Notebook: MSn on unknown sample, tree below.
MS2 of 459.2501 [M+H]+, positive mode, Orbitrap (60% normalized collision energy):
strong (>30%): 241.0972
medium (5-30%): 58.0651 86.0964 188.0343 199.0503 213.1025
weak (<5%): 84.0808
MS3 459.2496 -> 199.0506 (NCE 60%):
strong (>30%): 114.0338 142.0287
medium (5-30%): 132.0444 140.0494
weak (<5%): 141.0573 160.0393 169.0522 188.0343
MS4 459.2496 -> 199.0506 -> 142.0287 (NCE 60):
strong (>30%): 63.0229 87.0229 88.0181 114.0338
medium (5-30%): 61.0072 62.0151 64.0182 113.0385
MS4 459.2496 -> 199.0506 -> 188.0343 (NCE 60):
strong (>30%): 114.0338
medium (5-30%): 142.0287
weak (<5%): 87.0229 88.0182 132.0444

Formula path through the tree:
C26H31N6O2+ -(C15H24N4)-> C11H7N2O2+ -(C2H3NO)-> C9H4NO+
Formula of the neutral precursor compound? C26H30N6O2. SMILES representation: CC1CCNC(=O)c2cc3ccc(C(=O)Nc4nc5ccccc5n4CCCN(C)C)cc3n21.
